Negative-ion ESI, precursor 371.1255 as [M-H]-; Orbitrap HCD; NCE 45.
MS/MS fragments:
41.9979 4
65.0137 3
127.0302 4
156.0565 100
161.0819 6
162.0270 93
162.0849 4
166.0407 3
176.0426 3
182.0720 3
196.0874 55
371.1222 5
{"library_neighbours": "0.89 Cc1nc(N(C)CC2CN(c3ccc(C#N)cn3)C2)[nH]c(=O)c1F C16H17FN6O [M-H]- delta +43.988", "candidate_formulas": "C11H22ClFN6O5 (+0.9 ppm), C15H16F4N6O (+1.6 ppm), C11H18FN10O2P (-2.2 ppm), C18H15F3N6 (+4.7 ppm); 51 CHNOPSFCl formulas within 5 ppm", "formula": "C15H16F4N6O", "smiles": "Cc1nc(N(C)CC2CN(c3cc(C(F)(F)F)ncn3)C2)[nH]c(=O)c1F"}
